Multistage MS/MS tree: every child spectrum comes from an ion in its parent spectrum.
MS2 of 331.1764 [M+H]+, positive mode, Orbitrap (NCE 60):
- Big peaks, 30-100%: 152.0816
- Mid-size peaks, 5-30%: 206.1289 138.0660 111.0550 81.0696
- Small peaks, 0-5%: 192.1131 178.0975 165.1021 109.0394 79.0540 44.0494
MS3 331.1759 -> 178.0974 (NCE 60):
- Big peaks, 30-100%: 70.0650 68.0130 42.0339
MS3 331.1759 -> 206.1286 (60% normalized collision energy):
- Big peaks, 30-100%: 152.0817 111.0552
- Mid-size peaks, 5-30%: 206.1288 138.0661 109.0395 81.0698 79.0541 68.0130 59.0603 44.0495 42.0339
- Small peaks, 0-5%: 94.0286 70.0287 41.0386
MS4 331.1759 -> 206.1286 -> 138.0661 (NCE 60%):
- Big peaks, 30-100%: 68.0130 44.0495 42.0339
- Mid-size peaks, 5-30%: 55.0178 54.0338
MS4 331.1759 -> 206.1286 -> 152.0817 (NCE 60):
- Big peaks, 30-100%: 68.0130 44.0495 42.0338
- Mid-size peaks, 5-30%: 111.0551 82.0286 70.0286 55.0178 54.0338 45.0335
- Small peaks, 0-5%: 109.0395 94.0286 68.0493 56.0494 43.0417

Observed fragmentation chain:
C17H23N4O3+ -(C8H11NO2)-> C9H12N3O+
C17H23N4O3+ -(C6H7NO2)-> C11H16N3O+ -(C5H8)-> C6H8N3O+
C17H23N4O3+ -(C6H7NO2)-> C11H16N3O+ -(C4H6)-> C7H10N3O+
{"formula": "C17H22N4O3", "smiles": "C1CCC(COc2cccc(OC)n2)CN1c1cc(OC)ncn1"}
